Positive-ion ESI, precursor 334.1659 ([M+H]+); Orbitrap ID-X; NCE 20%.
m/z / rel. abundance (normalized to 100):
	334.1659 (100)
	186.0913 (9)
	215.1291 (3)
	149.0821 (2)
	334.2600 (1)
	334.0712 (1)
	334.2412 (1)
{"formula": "C19H19N5O", "smiles": "Cn1c(N2CCCC(c3nc4ccccc4o3)C2)nc2cccnc21", "name": "2-(1-{3-methyl-3H-imidazo[4,5-b]pyridin-2-yl}piperidin-3-yl)-1,3-benzoxazole"}
